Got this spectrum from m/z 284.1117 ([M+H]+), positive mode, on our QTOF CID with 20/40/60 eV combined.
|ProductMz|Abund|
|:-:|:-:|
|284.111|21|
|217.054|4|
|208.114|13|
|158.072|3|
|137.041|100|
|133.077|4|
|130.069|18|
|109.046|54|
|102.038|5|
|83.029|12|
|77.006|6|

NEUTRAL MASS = 283.1042
PRECURSOR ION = C14H19FNO2S+
FRAGMENTS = 208.114 C12H15FNO+, 137.041 C8H6FO+, 130.069 C6H12NS+, 109.046 C7H6F+, 77.006 C2H5OS+
DIAGNOSTIC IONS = 109.046 = fluorobenzyl
FORMULA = C14H18FNO2S
RDBE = 6
GROUPS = amide, benzene ring, aryl fluoride
NAME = 4-(4-fluoro-3-methylbenzoyl)-2,2-dimethyl-1lambda4-thiomorpholin-1-one
SMILES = Cc1cc(C(=O)N2CCS(=O)C(C)(C)C2)ccc1F
